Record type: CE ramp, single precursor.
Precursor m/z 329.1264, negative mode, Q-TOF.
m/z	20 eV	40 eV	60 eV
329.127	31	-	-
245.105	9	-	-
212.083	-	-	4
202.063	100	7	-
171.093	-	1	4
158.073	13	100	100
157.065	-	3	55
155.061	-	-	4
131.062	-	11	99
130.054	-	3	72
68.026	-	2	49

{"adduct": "[M-H]-", "fragments": "158.073 C9H8N3-, 157.065 C11H9O-, 68.026 C2H2N3-", "formula": "C16H18N4O4", "smiles": "Cc1cc(-n2cncn2)ccc1C(=O)N1CCOC(CC(=O)O)C1"}
